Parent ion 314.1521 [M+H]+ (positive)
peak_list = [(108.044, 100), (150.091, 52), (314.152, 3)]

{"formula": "C14H23N3O3S", "precursor_ion": "C14H24N3O3S+", "smiles": "CCCOc1ccc(CN2CCC(NS(C)(=O)=O)C2)cn1", "name": "N-{1-[(6-PROPOXYPYRIDIN-3-YL)METHYL]PYRROLIDIN-3-YL}METHANESULFONAMIDE", "instrument": "Orbitrap ID-X", "collision_energy": "NCE 30"}
